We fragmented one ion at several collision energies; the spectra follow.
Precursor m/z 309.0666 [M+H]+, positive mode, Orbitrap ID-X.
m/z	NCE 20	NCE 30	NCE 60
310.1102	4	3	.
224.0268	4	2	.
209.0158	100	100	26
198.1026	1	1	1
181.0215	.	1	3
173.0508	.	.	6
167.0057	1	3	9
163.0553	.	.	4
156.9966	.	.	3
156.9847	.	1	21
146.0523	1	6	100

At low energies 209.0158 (C11H7ClFO+) dominates the spectrum; 146.0523 (C10H7F+) does so at high energies.
FORMULA	C12H10ClFN6O
SMILES	Nc1nnnn1NCc1ccc(-c2ccc(F)c(Cl)c2)o1
